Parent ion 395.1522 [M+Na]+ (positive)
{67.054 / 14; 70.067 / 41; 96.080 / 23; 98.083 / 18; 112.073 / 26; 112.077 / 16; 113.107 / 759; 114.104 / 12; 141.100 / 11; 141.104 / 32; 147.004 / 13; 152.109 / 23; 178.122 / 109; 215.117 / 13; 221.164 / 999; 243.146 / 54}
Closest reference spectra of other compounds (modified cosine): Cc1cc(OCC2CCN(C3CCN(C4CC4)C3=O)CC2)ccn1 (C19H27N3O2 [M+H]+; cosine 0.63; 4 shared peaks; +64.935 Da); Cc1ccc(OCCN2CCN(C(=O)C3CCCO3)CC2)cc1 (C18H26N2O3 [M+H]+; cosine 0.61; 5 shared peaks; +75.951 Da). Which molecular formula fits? C19H24N4O2S. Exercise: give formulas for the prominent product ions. 243.146 C13H20N2NaO+, 221.164 C13H21N2O+, 178.122 C11H16NO+, 141.104 C7H13N2O+, 113.107 C6H13N2+, 70.067 C4H8N+. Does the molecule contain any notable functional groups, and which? amide, tertiary amine, piperazine, thiophene. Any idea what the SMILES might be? CC(c1nc(-c2cccs2)no1)N1CCN(C(=O)CC2C=CCC2)CC1. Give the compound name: 2-(cyclopent-2-en-1-yl)-1-(4-{1-[3-(thiophen-2-yl)-1,2,4-oxadiazol-5-yl]ethyl}piperazin-1-yl)ethan-1-one. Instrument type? Bruker timsTOF Pro 2. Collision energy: 40 eV. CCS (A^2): 185.7.
